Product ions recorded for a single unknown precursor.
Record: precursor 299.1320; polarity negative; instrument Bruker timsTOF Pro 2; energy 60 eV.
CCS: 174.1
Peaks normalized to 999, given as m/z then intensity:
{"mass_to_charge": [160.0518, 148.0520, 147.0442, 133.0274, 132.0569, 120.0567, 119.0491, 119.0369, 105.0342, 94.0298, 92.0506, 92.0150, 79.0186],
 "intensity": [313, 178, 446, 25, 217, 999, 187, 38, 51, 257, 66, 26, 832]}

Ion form [M-H]-; neutral M computed as 299.1320 + 1.0073 = 300.1393.
Elemental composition C16H17FN4O (+2.1 ppm, RDBE 10), picked from 32 formulas within 10 ppm.
The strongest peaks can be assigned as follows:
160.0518 C8H6N3O-, loss of C8H10FN
148.0520 C7H6N3O-, loss of C9H10FN
147.0442 C7H5N3O-, loss of C9H11FN
132.0569 C7H6N3-, loss of C9H10FNO
120.0567 C6H6N3-, loss of C10H10FNO
Suggested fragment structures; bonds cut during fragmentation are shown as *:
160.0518 *CCc1nnc(-c2ccco2)[nH]1
148.0520 *Cc1nnc(-c2ccco2)[nH]1
147.0442 *Cc1nnc(-c2ccco2)[nH]1
Solution: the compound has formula C16H17FN4O and SMILES o1cccc1-c1nnc(CCNCc2cc(F)ccc2C)[nH]1.
